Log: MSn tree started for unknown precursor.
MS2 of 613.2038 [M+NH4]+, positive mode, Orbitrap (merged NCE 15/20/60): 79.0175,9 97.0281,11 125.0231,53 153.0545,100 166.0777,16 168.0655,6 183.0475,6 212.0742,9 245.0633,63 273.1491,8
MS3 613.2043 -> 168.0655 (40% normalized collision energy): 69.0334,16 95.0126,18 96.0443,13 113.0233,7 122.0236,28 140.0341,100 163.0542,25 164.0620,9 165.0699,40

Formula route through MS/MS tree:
C31H37N2O7S2+ -(C23H27NO4S2)-> C8H10NO3+
1. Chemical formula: C31H33NO7S2
2. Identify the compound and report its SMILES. CCOC(=O)c1ccc(CN(Cc2ccc(-c3cccc(S(C)(=O)=O)c3)cc2)S(=O)(=O)c2c(C)cc(C)cc2C)o1
